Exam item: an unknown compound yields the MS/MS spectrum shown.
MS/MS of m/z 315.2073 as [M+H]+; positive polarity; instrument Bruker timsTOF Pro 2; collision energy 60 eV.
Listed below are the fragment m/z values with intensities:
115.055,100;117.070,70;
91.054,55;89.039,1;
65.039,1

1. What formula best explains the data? C19H26N2O2
2. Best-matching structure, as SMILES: O=C(N1CCCC1)C1(O)CCCN(CC=Cc2ccccc2)C1
